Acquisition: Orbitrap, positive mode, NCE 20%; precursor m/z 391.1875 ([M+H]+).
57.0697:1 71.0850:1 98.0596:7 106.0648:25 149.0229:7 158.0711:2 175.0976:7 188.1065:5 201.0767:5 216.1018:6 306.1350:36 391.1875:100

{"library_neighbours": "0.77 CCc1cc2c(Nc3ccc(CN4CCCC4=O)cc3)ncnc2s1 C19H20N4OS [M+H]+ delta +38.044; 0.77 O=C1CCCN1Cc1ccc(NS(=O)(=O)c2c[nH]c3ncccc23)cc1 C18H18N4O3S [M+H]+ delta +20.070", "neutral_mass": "390.1804", "formula": "C21H22N6O2", "groups": "lactam, urea, benzene ring, pyridine, imidazole", "smiles": "O=C(NCc1ccc(-n2ccnc2)nc1)Nc1ccc(CN2CCCC2=O)cc1"}
